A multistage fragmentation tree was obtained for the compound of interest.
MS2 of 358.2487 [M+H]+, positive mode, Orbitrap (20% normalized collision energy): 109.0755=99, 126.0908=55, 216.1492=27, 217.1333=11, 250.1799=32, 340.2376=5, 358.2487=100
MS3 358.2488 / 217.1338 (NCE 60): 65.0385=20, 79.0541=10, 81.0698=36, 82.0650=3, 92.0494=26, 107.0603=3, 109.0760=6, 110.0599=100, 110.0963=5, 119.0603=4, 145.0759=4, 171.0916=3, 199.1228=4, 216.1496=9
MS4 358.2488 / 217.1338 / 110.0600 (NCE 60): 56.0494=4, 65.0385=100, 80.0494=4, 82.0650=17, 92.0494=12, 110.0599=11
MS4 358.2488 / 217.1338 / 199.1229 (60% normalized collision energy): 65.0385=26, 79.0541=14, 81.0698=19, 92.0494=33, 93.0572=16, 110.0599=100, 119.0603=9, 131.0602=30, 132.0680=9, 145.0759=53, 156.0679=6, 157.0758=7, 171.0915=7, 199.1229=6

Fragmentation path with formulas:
C21H32N3O2+, minus C8H15NO gives C13H17N2O+, minus C7H9N gives C6H8NO+
C21H32N3O2+, minus C8H15NO gives C13H17N2O+, minus H2O gives C13H15N2+
{"formula": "C21H31N3O2", "smiles": "O=C(CC1CCCCC1)NC1CCC(C(=O)NCc2ccccn2)CC1"}
